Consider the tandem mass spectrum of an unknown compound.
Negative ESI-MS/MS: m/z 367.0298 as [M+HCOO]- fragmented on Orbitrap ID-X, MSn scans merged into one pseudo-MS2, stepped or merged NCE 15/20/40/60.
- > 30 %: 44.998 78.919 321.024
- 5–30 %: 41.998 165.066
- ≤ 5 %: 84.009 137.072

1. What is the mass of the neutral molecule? 322.0317
2. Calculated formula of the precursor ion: C15H16BrN2O4-
3. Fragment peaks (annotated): 321.024 C14H14BrN2O2-; 78.919 Br-; 41.998 CNO-
4. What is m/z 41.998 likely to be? CNO-
5. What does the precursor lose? CH2O2 (formic acid from the adduct) to 321.024
6. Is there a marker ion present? 78.919 = bromide; 41.998 = cyanate
7. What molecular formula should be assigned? C14H15BrN2O2
8. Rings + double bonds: 8
9. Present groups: amide; alcohol; benzene ring; aryl bromide
10. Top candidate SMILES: Cn1cccc1C(O)CNC(=O)c1ccccc1Br
